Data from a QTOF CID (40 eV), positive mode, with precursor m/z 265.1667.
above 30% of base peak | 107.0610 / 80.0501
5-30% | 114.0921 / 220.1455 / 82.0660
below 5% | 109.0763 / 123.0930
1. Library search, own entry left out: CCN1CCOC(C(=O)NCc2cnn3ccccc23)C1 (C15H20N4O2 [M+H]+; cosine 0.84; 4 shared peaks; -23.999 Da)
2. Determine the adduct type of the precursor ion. [M+H]+
3. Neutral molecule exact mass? 264.1586
4. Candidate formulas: C10H21FN4O3 (-1.3 ppm), C13H20N4O2 (+3.0 ppm), C12H25ClN2O2 (-3.9 ppm), C13H28OS2 (+4.8 ppm), C10H24N4O2S (-9.7 ppm); 8 CHNOPSFCl formulas within 10 ppm
5. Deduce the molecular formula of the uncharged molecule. C13H20N4O2
6. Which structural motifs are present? amide, methoxy, tertiary amine, pyrrolidine, pyrimidine
7. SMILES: COCC1(C(N)=O)CCCN1Cc1cnc(C)nc1
8. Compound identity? 2-(methoxymethyl)-1-[(2-methylpyrimidin-5-yl)methyl]pyrrolidine-2-carboxamide
